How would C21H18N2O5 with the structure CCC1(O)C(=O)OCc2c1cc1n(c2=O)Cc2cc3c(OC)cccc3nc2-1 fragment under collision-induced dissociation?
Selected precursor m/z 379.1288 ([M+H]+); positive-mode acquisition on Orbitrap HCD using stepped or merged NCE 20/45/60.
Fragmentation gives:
#1 198.0787   9
#2 235.0869   25 = C15H11N2O+
#3 236.0946   11 = C15H12N2O+
#4 249.1024   11 = C16H13N2O+
#5 250.1101   15 = C16H14N2O+
#6 251.1178   5 = C16H15N2O+
#7 263.0817   8 = C16H11N2O2+
#8 264.0895   10 = C16H12N2O2+
#9 277.0979   4 = C17H13N2O2+
#10 278.1053   10 = C17H14N2O2+
#11 279.1130   12 = C17H15N2O2+
#12 292.1211   7 = C18H16N2O2+
#13 307.1446   8 = C19H19N2O2+
#14 320.1159   19 = C19H16N2O3+
#15 335.1391   60 = C20H19N2O3+
#16 379.1291   100 = C21H19N2O5+
